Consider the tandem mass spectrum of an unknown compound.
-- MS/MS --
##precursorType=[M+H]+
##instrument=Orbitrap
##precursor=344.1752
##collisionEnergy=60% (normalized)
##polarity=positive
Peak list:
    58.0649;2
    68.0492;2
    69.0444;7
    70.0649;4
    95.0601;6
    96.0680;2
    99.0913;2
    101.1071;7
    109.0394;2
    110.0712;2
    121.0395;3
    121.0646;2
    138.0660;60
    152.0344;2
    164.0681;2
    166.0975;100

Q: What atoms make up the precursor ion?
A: C14H26N5O3S+
Q: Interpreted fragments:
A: 166.0975 C8H12N3O+, 138.0660 C6H8N3O+, 101.1071 C5H13N2+, 95.0601 C5H7N2+, 70.0649 C4H8N+, 69.0444 C3H5N2+
Q: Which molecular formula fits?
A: C14H25N5O3S
Q: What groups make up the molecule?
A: sulfonamide; urea; pyrazole
Q: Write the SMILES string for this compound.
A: CCn1nc(C)c(NC(=O)N2CCCN(S(C)(=O)=O)CC2)c1C
